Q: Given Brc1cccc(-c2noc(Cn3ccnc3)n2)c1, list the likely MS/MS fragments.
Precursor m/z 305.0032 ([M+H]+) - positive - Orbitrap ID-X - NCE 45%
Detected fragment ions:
+ (<5%): 181.9598 247.9817 | ++ (5-30%): 54.0336 109.0392 172.9594 182.9550 305.0034 [C12H10BrN4O+] | +++ (>30%): 81.0443 [C4H5N2+] 82.0521 [C4H6N2+] 208.9707 [C8H6BrN2+]
